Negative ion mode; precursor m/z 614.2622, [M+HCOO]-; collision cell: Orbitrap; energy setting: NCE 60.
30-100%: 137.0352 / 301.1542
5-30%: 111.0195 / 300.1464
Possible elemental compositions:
C32H35N5O5 (+0.3 ppm), C17H39F3N9O7P (-3.9 ppm), C21H43N7O7S2 (-4.5 ppm); 183 CHNOPSFCl formulas within 5 ppm
Determine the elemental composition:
C32H35N5O5
Can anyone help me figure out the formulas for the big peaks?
137.0352 C6H5N2O2-
Structural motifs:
amide; methoxy; nitro; urea; benzene ring; indole
Compound:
ML-18
Annotation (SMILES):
COc1ccc(C2(CNC(=O)C(Cc3c[nH]c4ccccc34)NC(=O)Nc3ccc([N+](=O)[O-])cc3)CCCCC2)cc1
